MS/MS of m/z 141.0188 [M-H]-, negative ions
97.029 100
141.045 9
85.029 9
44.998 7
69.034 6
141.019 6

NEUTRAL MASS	142.0266
FORMULA	C6H6O4
FRAGMENTS	97.029 C5H5O2-, 69.034 C4H5O-, 44.998 CHO2-
CLASS	Fatty Acyls / Fatty acids and conjugates
NP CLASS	Fatty acids > Fatty Acids and Conjugates > Dicarboxylic acids
SMILES	O=C(O)C=CC=CC(=O)O
NAME	trans,trans-Muconic acid
INSTRUMENT	Orbitrap ID-X
COLLISION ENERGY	20% (normalized)
